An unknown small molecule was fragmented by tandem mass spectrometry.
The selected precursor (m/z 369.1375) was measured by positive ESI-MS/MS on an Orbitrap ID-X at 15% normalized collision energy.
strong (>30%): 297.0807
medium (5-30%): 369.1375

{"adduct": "[M+H]+", "formula": "C19H20N4O2S", "smiles": "CC1(C)COCCN1C(=O)c1csc(-c2cnn(-c3ccccc3)c2)n1"}
